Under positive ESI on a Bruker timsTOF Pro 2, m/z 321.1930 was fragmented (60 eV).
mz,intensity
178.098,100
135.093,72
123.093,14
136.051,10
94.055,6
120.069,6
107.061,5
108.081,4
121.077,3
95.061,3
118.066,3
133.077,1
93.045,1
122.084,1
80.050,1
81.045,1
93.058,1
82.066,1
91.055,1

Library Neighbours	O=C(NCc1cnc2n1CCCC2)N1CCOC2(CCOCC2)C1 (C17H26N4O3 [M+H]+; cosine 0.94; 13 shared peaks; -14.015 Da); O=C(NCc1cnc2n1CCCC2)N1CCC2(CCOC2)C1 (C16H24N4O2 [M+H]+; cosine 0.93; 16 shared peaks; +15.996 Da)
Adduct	[M+H]+
Candidate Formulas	C9H24N10OS (+0.6 ppm), C16H24N4O3 (+2.8 ppm), C16H27ClF2N2 (+8.2 ppm); 19 CHNOPSFCl formulas within 10 ppm
Formula	C16H24N4O3
Fragments	178.098 C9H12N3O+, 136.051 C6H6N3O+, 135.093 C8H11N2+, 123.093 C7H11N2+, 120.069 C7H8N2+
Rdbe	7
Groups	urea; morpholine; imidazole
Smiles	O=C(NCc1cnc2n1CCCC2)N1CCOC2(CCOC2)C1
Name	N-({5H,6H,7H,8H-imidazo[1,2-a]pyridin-3-yl}methyl)-2,6-dioxa-9-azaspiro[4.5]decane-9-carboxamide
